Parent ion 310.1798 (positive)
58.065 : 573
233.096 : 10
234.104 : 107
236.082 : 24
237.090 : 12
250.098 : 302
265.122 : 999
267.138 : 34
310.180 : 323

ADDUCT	[M]+
FORMULA	C20H24NO2+
PRECURSOR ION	C20H24NO2+
FRAGMENTS	265.122 C18H17O2+; 250.098 C17H14O2+; 58.065 C3H8N+
CLASS	Alkaloids and derivatives / Aporphines
NAME	N-Methylnuciferine
SMILES	COc1cc2c3c(c1OC)-c1ccccc1CC3[N+](C)(C)CC2
INSTRUMENT	Orbitrap ID-X
COLLISION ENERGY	NCE 30
